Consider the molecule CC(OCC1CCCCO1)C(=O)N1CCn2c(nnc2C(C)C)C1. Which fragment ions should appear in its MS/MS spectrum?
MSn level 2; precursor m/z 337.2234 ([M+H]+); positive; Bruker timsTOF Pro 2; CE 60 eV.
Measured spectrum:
- 0-5%: 149.1080	77.0389	193.1460	97.0643	149.0832	68.0497	136.0872
- 5-30%: 167.1297	81.0703	79.0548	112.0877	150.0911	123.0796	96.0563	70.0654	122.0714	150.1046
- 30-100%: 165.1142	124.0877	138.1035
CCS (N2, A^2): 177.2
